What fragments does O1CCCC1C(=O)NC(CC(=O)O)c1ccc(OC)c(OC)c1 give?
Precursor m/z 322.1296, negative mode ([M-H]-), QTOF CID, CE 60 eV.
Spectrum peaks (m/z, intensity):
         #         mz  Abundance
         1    72.0087         14
         2    84.0456        100
         3    96.0446          3
         4   114.0561         55
         5   122.0394          4
         6   133.0155          3
         7   149.0468          5
